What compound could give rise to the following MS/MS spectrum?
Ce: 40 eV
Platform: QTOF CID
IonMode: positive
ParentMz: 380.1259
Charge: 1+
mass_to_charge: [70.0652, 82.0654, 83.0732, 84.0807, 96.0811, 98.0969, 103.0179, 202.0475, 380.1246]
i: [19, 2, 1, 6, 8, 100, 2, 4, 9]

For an [M+H]+ ion, the uncharged species has mass 380.1259 - 1.0073 = 379.1186 Da.
Of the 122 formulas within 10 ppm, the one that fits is C15H20F3N3O3S (+2.3 ppm, RDBE 6).
Peak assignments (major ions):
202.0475 C9H7F3NO+, loss of C6H14N2O2S
98.0969 C6H12N+, loss of C9H9F3N2O3S
96.0811 C6H10N+, loss of C9H11F3N2O3S
84.0807 C5H10N+, loss of C10H11F3N2O3S; tetrahydropyridinium (piperidine type)
70.0652 C4H8N+, loss of C11H13F3N2O3S
Substructures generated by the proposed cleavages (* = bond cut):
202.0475 *c1ccc(C(=O)NCC(F)(F)F)cc1
98.0969 *C1CCCN(C)C1
96.0811 *C1CCCN(C)C1
Identified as CN1CCCC(NS(=O)(=O)c2ccc(C(=O)NCC(F)(F)F)cc2)C1 (molecular formula C15H20F3N3O3S).
